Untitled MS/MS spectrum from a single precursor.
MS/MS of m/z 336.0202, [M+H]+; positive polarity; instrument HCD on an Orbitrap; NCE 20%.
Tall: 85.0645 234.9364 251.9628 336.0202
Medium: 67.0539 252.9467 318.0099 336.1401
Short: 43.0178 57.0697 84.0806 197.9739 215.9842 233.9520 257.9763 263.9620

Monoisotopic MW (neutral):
335.0131
Q: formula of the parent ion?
C10H15IN3O2+
What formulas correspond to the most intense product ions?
251.9628 C5H7IN3O+, 234.9364 C5H4IN2O+, 85.0645 C5H9O+
Write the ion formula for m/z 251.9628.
C5H7IN3O+
Fragment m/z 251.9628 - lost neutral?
C5H8O
Hallmark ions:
57.0697 = butyl cation
Formula:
C10H14IN3O2
Rings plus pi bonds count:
5
Detected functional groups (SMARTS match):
amide; pyrazole
Compound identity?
4-iodo-1-methyl-N-(tetrahydro-2-furanylmethyl)-1H-pyrazole-3-carboxamide
SMILES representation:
Cn1cc(I)c(C(=O)NCC2CCCO2)n1
